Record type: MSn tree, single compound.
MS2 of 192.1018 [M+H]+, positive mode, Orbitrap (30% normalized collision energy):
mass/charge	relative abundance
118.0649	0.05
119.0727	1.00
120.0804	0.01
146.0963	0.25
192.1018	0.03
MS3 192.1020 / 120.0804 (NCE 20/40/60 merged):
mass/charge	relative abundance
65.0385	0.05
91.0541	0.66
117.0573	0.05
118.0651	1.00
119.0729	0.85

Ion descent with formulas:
C11H14NO2+, minus C3H4O2 gives C8H10N+
FORMULA	C11H13NO2
SMILES	CC(C(=O)O)N1CCc2ccccc21
